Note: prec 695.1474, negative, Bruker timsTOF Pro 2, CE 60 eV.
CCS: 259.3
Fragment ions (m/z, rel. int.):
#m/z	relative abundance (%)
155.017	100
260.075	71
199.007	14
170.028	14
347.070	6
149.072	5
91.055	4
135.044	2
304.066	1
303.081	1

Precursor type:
[2M-H]-
Molecular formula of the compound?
C16H16N2O5S
Please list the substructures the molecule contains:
carboxylic acid, amide, sulfonamide, benzene ring
Structure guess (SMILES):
Cc1c(C(=O)O)cccc1S(=O)(=O)NC(C(N)=O)c1ccccc1
